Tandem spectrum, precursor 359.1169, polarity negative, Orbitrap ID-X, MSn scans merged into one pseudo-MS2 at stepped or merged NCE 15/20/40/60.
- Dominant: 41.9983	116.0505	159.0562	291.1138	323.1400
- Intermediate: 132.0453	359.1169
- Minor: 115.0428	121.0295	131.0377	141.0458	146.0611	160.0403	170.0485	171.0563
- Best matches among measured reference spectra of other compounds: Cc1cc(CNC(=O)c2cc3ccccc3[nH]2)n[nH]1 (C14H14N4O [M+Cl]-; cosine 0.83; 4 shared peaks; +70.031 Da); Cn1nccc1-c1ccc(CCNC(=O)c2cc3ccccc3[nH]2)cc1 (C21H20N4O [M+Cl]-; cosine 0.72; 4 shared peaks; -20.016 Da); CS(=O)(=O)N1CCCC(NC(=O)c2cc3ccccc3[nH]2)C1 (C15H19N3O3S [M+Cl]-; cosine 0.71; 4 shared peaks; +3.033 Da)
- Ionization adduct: [M+Cl]-
- Formulas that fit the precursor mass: C19H20N2O3 (+0.3 ppm), C17H22F2N2S (+1.0 ppm), C12H26ClN4O2P (-2.1 ppm); 21 CHNOPSFCl formulas within 5 ppm
- Formula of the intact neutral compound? C19H20N2O3
- Precursor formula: C19H20ClN2O3-
- Which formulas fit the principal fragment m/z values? 323.1400 C19H19N2O3-, 291.1138 C18H15N2O2-, 159.0562 C9H7N2O-, 116.0505 C8H6N-, 41.9983 CNO-
- Groups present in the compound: amide, methoxy, benzene ring, indole
- In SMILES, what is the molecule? COc1cccc(C(CNC(=O)c2cc3ccccc3[nH]2)OC)c1
